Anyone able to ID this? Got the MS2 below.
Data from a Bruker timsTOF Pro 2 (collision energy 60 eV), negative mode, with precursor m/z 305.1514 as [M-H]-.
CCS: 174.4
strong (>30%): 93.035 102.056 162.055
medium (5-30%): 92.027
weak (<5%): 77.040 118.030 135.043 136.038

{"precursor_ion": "C16H21N2O4-", "fragments": "162.055 C9H8NO2-; 102.056 C4H8NO2-; 93.035 C6H5O-", "formula": "C16H22N2O4", "groups": "carboxylic acid; amide; methoxy; tertiary amine; benzene ring", "smiles": "CCN(CC(=O)O)C1CC(NC(=O)c2ccccc2OC)C1", "name": "2-{ethyl[3-(2-methoxybenzamido)cyclobutyl]amino}acetic acid"}
